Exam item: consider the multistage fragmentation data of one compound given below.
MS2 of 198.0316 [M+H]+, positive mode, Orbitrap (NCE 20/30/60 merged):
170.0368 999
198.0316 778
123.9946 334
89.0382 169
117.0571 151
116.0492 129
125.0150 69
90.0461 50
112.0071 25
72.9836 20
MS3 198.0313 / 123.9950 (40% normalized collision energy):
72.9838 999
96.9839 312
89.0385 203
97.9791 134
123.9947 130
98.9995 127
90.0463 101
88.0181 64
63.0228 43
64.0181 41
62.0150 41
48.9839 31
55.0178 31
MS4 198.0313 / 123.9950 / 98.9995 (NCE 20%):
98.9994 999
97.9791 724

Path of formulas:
C9H9ClNO2+, minus C3H6O2 gives C6H3ClN+
What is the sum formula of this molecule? C9H8ClNO2
What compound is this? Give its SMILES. O=C(O)c1cc(C2CC2)c(Cl)cn1
